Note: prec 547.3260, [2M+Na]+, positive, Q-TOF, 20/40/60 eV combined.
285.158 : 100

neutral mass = 262.1681
formula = C15H22N2O2
